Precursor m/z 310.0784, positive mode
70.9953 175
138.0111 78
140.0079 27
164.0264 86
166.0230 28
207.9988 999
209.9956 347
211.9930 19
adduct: [M+H]+
neutral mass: 309.0703
formula: C14H16ClN3OS
smiles: c1(Cl)ccc(-c2ncc(CNC(=O)CN(C)C)s2)cc1
name: N-{[2-(4-chlorophenyl)-1,3-thiazol-5-yl]methyl}-2-(dimethylamino)acetamide
instrument: Bruker timsTOF Pro 2
collision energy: 40 eV
ccs: 183.2
